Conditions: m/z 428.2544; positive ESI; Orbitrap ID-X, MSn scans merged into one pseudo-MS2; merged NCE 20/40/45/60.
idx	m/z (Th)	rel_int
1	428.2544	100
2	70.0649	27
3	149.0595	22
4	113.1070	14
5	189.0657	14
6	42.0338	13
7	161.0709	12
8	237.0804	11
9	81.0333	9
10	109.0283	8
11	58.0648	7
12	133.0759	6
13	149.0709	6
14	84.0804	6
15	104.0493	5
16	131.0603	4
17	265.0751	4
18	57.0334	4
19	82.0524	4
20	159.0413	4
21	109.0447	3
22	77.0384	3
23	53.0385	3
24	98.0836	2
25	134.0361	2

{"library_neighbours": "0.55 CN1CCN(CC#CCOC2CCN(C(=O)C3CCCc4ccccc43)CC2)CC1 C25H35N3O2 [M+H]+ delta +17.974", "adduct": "[M+H]+", "formula": "C24H33N3O4", "fragments": "149.0595 C9H9O2+, 113.1070 C6H13N2+, 81.0333 C5H5O+, 70.0649 C4H8N+, 42.0338 C2H4N+", "smiles": "CC1Oc2ccccc2OC1C(=O)N1CCC(OCC#CCN2CCN(C)CC2)CC1"}
